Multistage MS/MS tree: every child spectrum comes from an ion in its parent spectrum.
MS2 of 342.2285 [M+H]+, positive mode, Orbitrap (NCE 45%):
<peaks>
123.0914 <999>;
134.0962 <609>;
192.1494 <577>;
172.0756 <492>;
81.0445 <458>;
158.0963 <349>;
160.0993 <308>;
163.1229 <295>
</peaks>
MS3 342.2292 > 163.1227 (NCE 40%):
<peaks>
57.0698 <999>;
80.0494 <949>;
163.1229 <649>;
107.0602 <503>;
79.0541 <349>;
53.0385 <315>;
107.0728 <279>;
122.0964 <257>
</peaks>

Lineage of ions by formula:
C19H28N5O+ -(C9H13N3O)-> C10H15N2+
1. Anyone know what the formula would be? C19H27N5O
2. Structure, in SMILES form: CC(C)n1ccc(CC(=O)N2CCc3nc(C(C)(C)C)ncc3C2)n1
